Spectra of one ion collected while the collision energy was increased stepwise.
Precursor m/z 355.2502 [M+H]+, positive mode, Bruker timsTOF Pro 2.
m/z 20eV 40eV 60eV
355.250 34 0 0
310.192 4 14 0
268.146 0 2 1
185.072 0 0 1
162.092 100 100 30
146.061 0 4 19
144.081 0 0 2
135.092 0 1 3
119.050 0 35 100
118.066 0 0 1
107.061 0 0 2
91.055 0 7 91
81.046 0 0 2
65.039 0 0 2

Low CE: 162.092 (C10H12NO+) most intense. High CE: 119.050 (C8H7O+) most intense.
FRAGMENTS: 310.192 C19H24N3O+; 162.092 C10H12NO+; 146.061 C9H8NO+; 119.050 C8H7O+; 91.055 C7H7+
FORMULA: C21H30N4O
SMILES: C(C)Cn1nccc1C1CCN(C(=O)c2ccccc2CN(C)C)CC1
